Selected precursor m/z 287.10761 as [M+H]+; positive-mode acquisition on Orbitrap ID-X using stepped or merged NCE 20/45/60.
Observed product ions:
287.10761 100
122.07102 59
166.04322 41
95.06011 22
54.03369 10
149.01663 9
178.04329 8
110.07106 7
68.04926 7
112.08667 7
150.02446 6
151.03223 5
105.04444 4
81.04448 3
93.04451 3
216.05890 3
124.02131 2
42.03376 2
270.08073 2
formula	C13H14N6S
precursor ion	C13H15N6S+
fragments	166.04322 C7H8N3S+, 122.07102 C6H8N3+, 95.06011 C5H7N2+
smiles	Cc1csc2ncnc(N3Cc4c(N)nn(C)c4C3)c12
name	1-methyl-5-{5-methylthieno[2,3-d]pyrimidin-4-yl}-1H,4H,5H,6H-pyrrolo[3,4-c]pyrazol-3-amine
